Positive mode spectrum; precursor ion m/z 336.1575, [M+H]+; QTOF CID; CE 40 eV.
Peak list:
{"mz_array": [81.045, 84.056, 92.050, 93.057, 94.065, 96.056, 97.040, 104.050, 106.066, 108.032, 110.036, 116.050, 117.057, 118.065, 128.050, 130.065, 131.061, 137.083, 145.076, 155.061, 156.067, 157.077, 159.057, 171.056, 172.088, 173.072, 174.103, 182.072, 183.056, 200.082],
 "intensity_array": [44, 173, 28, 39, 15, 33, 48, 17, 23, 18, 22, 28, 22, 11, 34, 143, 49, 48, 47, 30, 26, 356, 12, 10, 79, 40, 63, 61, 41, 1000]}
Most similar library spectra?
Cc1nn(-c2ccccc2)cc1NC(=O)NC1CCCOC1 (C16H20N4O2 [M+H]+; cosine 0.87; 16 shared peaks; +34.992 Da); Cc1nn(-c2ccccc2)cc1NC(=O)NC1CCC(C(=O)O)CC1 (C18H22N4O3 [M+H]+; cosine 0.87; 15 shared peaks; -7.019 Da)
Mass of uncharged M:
335.1495
Which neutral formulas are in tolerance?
C17H17N7O (+2.3 ppm), C8H23ClFN7O4 (+5.4 ppm), C11H22ClN7O3 (+8.8 ppm); 46 CHNOPSFCl formulas within 10 ppm
Formula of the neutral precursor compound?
C17H17N7O
Propose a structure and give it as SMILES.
Cc1nn(-c2ccccc2)cc1NC(=O)Nc1ccn(CCC#N)n1
